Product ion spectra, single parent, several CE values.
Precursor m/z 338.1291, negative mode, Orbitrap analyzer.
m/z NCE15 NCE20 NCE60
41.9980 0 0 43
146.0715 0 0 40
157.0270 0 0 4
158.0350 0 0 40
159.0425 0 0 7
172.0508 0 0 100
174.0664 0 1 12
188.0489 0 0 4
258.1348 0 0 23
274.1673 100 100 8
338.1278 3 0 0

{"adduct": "[M-H]-", "fragments": "274.1673 C14H20N5O-, 258.1348 C13H16N5O-, 146.0715 C8H8N3-, 41.9980 CNO-", "formula": "C14H21N5O3S", "smiles": "CN1CCN(C(=O)Nc2ccc3c(c2)N(C)S(=O)(=O)N3C)CC1"}
